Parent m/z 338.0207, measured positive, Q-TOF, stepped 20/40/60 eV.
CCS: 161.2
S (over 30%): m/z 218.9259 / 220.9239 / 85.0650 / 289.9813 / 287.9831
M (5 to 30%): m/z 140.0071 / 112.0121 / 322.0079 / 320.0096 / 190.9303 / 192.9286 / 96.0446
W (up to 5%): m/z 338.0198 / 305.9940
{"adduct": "[M+H]+", "formula": "C12H14BrF2NO3", "groups": "amide; alcohol; methoxy; benzene ring; aryl fluoride; aryl bromide", "smiles": "COCC(C)(O)CNC(=O)c1c(F)cc(Br)cc1F", "name": "4-bromo-2,6-difluoro-N-(2-hydroxy-3-methoxy-2-methylpropyl)benzamide"}
